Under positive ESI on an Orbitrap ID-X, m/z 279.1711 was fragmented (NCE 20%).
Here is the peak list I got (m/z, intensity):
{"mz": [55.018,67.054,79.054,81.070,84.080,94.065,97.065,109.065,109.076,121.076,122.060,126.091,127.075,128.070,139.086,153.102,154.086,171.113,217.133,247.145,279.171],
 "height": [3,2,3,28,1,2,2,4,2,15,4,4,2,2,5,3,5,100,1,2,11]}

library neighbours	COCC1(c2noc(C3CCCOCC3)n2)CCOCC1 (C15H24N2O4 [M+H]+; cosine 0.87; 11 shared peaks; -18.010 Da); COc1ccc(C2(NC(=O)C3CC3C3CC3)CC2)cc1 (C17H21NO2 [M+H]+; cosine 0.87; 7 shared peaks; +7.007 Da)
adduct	[M+H]+
formula	C15H22N2O3
groups	methoxy
smiles	COCC1(c2noc(C3CC3C3CC3)n2)CCOCC1
